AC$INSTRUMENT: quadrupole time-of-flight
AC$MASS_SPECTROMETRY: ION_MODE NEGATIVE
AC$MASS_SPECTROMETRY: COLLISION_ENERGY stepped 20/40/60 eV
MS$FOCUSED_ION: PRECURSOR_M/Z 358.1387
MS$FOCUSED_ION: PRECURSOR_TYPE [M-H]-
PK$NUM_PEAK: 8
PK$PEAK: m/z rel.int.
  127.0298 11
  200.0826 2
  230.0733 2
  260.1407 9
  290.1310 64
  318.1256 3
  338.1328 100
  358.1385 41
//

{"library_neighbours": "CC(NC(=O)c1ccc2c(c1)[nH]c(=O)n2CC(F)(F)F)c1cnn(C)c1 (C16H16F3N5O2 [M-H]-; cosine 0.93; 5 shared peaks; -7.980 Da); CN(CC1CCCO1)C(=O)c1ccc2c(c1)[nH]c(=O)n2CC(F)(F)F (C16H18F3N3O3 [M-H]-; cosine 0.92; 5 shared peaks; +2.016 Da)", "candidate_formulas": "C16H20F3N3O3 (+0.8 ppm), C14H25F3NO4P (-3.8 ppm), C15H28Cl2FNO3 (+8.2 ppm); 71 CHNOPSFCl formulas within 10 ppm", "formula": "C16H20F3N3O3", "groups": "amide, methoxy, benzene ring, imidazole, trifluoromethyl", "smiles": "CCN(CC(C)OC)C(=O)c1ccc2c(c1)[nH]c(=O)n2CC(F)(F)F", "name": "N-ethyl-N-(2-methoxypropyl)-2-oxo-1-(2,2,2-trifluoroethyl)-2,3-dihydro-1H-1,3-benzodiazole-5-carboxamide"}
